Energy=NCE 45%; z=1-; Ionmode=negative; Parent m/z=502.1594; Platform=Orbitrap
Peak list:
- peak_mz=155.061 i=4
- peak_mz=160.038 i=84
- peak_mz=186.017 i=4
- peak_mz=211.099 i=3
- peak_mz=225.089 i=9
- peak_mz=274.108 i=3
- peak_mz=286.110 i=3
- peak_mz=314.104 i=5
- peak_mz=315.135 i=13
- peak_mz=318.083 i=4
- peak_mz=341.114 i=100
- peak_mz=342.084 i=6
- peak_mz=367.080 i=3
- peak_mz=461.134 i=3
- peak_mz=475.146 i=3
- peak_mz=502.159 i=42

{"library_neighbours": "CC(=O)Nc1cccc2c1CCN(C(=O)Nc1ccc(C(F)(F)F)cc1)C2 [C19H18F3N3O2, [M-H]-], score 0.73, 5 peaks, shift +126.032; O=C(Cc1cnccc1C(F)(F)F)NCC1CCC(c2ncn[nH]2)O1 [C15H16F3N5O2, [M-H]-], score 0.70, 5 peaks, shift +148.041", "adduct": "[M-H]-", "formula": "C26H20F3N7O", "smiles": "Cc1ccc(C(=O)Nc2cccc(C(F)(F)F)c2)cc1Nc1nc(-c2cccnc2)nc2c1cnn2C", "name": "NVP-BHG712"}
